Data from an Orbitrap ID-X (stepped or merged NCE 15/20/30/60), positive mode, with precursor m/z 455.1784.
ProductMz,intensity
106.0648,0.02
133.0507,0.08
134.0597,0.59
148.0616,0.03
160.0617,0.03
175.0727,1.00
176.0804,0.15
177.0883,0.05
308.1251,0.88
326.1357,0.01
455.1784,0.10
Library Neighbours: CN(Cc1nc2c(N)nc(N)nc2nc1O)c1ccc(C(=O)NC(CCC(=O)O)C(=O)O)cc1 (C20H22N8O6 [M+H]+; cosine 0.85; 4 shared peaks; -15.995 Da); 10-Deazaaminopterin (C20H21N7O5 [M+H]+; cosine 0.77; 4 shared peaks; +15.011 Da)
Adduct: [M+H]+
Formula: C20H22N8O5
Fragments: 308.1251 C15H14N7O+; 177.0883 C7H9N6+; 176.0804 C7H8N6+; 175.0727 C7H7N6+; 160.0617 C7H6N5+; 134.0597 C8H8NO+
Rdbe: 14
Class: Organic acids and derivatives > Carboxylic acids and derivatives > Amino acids, peptides, and analogues
Name: methotrexate
Smiles: CN(Cc1cnc2nc(N)nc(N)c2n1)c1ccc(C(=O)NC(CCC(=O)O)C(=O)O)cc1
